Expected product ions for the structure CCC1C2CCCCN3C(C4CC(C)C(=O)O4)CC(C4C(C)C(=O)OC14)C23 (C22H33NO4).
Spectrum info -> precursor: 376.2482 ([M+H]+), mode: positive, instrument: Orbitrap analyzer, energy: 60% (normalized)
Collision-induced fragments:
70.0648:16 96.0805:30 105.0696:23 119.0852:22 128.0703:23 133.1009:34 145.1009:17 147.1166:23 159.1165:18 173.1323:17 302.2115:48 376.2482:100
